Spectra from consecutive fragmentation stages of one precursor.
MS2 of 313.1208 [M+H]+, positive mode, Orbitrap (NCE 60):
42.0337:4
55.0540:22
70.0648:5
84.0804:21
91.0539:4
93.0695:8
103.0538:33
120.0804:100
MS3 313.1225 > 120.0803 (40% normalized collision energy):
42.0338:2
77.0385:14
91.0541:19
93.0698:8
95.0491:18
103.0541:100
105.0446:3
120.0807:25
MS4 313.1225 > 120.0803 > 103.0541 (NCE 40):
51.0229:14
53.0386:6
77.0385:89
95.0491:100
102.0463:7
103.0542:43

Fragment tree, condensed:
C14H21N2O4S+ -(C6H11NO4S)-> C8H10N+ -(H3N)-> C8H7+
Provide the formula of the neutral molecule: C14H20N2O4S. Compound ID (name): (2R)-2-{[(2-methylpyrrolidin-1-yl)sulfonyl]amino}-3-phenylpropanoic acid. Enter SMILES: CC1CCCN1S(=O)(=O)NC(Cc1ccccc1)C(=O)O.
